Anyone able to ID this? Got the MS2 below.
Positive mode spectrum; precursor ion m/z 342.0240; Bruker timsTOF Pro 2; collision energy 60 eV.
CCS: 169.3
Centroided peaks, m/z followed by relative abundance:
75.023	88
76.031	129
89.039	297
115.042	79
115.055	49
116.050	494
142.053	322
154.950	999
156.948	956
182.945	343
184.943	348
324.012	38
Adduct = [M+H]+
Neutral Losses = H2O (water) to 324.012
Formula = C16H12BrN3O
Groups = amide, benzene ring, pyrazole, aryl bromide
Smiles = O=C(Nc1ccn(-c2ccccc2)n1)c1ccccc1Br
